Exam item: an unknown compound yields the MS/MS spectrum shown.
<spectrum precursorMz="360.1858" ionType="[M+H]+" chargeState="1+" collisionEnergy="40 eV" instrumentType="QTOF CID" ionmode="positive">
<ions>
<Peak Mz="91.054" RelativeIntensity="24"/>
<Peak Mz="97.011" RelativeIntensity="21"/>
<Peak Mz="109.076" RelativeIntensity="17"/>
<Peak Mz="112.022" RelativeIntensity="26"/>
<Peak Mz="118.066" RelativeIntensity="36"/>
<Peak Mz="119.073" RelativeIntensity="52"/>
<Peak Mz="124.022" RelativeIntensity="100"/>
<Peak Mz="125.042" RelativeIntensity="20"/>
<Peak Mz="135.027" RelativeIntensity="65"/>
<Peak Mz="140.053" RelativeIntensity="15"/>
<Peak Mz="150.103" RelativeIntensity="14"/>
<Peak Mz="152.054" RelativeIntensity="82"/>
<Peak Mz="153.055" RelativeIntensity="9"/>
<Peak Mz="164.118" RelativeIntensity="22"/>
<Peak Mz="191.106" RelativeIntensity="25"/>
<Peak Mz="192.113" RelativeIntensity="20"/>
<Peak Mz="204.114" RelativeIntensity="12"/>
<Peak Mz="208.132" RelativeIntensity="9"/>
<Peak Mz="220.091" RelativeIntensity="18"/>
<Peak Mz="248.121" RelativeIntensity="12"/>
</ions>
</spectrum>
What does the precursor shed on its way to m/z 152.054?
C10H16N4O
Write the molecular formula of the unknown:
C18H25N5OS
Canonical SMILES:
CCn1cc(C2NC(=O)CCC2NCc2cnc(C3CCC3)s2)cn1
